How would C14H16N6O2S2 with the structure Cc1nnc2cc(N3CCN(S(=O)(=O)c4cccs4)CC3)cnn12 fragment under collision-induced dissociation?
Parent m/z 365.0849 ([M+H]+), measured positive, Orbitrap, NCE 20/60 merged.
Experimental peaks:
big peaks (> 30 %):
365.085 [C14H17N6O2S2+]
mid-size peaks (5–30 %):
162.077 [C7H8N5+] / 163.085 [C7H9N5+] / 176.093 [C8H10N5+] / 190.109 [C9H12N5+] / 217.120 [C10H13N6+]
small peaks (≤ 5 %):
84.056 / 134.059 [C6H6N4+] / 135.066 [C6H7N4+] / 148.074 / 149.082 / 188.093 [C9H10N5+]
